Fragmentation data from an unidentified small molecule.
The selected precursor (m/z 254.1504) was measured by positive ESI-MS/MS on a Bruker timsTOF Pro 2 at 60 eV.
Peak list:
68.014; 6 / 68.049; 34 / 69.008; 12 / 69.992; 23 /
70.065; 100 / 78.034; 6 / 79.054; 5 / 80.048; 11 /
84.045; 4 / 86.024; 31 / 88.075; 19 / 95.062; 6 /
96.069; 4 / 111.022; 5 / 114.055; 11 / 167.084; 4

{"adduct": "[M+H]+", "neutral_mass": "253.1426", "precursor_ion": "C12H20N3O3+", "fragments": "114.055 C5H8NO2+, 95.062 C5H7N2+, 88.075 C4H10NO+, 86.024 C3H4NO2+, 70.065 C4H8N+, 69.008 C2HN2O+, 68.049 C4H6N+, 68.014 C3H2NO+", "diagnostic_ions": "70.065 = pyrrolinium (proline/pyrrolidine immonium)", "formula": "C12H19N3O3", "rdbe": "5", "groups": "alcohol, urea, pyrrolidine", "smiles": "CC(C)(C)c1cc(NC(=O)N2CCC(O)C2)no1", "name": "(3S)-N-(5-tert-butyl-1,2-oxazol-3-yl)-3-hydroxypyrrolidine-1-carboxamide"}
